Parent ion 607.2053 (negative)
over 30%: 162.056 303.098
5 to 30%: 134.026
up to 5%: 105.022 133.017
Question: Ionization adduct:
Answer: [2M-H]-
Question: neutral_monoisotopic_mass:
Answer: 304.1059
Question: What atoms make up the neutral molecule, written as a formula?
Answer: C15H16N2O5
Question: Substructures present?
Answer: carboxylic acid; lactam; nitrile; benzene ring
Question: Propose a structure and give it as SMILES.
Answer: CCOc1cc(C#N)ccc1OC1CCN(CC(=O)O)C1=O
Question: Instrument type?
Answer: Bruker timsTOF Pro 2
Question: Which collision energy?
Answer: 40 eV
Question: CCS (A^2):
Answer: 236.0
